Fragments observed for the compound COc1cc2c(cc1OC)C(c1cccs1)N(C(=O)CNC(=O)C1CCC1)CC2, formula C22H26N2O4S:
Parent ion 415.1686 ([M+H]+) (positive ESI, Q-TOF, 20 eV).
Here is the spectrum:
140.0712  10 (C7H10NO2+) / 157.0976  3 (C7H13N2O2+) / 179.0950  2 (C10H13NO2+) / 192.1026  55 (C11H14NO2+) / 225.0916  10 / 259.0794  48 (C15H15O2S+) / 261.0787  4 / 276.1061  100 (C15H18NO2S+) / 278.1041  7 / 415.1700  4 (C22H27N2O4S+)
